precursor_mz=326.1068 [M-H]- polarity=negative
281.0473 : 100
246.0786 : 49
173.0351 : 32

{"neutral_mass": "327.1138", "formula": "C18H18ClN3O", "name": "desethylamodiaquine", "smiles": "c1c(Nc2ccnc3cc(Cl)ccc23)ccc(O)c1CNCC", "instrument": "Orbitrap ID-X", "collision_energy": "NCE 45%"}
